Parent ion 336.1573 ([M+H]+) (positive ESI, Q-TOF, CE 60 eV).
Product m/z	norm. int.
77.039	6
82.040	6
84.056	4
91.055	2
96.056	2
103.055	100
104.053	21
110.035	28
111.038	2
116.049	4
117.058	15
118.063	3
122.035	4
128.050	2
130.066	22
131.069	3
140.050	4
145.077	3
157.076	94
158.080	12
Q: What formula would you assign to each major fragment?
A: 157.076 C10H9N2+, 110.035 C4H4N3O+, 84.056 C3H6N3+, 82.040 C3H4N3+, 77.039 C6H5+
Q: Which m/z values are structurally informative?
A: 77.039 = phenyl
Q: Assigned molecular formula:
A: C17H17N7O
Q: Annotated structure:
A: N#CCCn1ccc(NC(=O)NCc2ncc(-c3ccccc3)[nH]2)n1
